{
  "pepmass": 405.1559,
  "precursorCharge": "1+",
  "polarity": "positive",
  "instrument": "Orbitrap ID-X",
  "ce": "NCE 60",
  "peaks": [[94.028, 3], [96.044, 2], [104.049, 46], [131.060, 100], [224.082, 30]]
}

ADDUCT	[M+H]+
FORMULA	C22H20N4O4
SMILES	COc1ccc(OC)c(NC(=O)Cn2cccc2-c2nnc(-c3ccccc3)o2)c1
NAME	N-(2,5-dimethoxyphenyl)-2-[2-(5-phenyl-1,3,4-oxadiazol-2-yl)-1H-pyrrol-1-yl]acetamide
